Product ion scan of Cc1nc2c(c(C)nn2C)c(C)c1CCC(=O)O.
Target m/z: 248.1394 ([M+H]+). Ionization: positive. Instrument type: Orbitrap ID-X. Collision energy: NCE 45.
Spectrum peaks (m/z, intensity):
strong (>30%): 174.103 [C10H12N3+] 188.118 [C11H14N3+] 189.126 [C11H15N3+] 248.139 [C13H18N3O2+]
medium (5-30%): 175.111 230.129 [C13H16N3O+]
weak (<5%): 119.049 146.097 176.119 [C10H14N3+] 202.134 [C12H16N3+]
